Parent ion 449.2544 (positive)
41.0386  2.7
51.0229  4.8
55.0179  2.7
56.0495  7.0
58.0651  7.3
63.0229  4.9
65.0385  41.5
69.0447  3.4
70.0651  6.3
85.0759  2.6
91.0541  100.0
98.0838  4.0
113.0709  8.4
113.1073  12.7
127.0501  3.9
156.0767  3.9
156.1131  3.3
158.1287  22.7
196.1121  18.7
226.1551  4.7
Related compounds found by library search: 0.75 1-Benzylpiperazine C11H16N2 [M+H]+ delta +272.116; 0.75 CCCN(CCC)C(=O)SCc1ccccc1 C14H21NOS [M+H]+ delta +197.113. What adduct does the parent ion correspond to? [M+H]+. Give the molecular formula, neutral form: C26H32N4O3. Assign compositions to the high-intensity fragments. 158.1287 C7H16N3O+, 91.0541 C7H7+, 65.0385 C5H5+. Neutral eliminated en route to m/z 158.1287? C19H17NO2. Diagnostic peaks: 91.0541 = benzyl/tropylium. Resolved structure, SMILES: C(c1ccccc1)N1C(=O)CCC(C(=O)N2CCCN(CC(N)=O)CC2)C1c1ccccc1. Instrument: Orbitrap ID-X, MSn scans merged into one pseudo-MS2. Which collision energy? merged NCE 20/30/40/60.
